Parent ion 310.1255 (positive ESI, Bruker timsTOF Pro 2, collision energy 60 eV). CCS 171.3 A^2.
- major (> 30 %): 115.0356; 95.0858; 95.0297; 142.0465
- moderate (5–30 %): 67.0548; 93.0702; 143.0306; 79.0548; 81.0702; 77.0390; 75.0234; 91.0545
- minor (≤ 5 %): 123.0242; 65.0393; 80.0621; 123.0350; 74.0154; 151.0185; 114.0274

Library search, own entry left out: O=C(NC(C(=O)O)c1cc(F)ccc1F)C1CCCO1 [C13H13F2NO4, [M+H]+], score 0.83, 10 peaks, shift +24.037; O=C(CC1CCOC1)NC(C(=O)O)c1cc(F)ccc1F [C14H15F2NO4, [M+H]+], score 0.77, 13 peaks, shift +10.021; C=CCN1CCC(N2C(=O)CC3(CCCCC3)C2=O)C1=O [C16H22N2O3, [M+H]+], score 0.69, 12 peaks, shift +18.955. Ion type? [M+H]+. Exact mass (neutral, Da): 309.1176. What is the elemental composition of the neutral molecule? C16H17F2NO3. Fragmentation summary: 143.0306 C7H5F2O+; 142.0465 C7H6F2N+; 115.0356 C6H5F2+; 95.0858 C7H11+; 95.0297 C6H4F+; 93.0702 C7H9+; 81.0702 C6H9+; 67.0548 C5H7+. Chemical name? 2-[2-(cyclohex-1-en-1-yl)acetamido]-2-(2,5-difluorophenyl)acetic acid. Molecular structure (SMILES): c1(C(NC(=O)CC2=CCCCC2)C(=O)O)cc(F)ccc1F.
